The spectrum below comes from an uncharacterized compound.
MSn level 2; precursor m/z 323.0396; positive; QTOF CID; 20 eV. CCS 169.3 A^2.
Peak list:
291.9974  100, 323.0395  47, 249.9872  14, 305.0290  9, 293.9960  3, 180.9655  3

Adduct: [M+H]+
Neutral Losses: H2O (water) to 305.0290, CH5N (methylamine) to 291.9974
Formula: C14H15BrN2O2
Smiles: CNC(=O)CCc1nc(C)c(-c2ccc(Br)cc2)o1
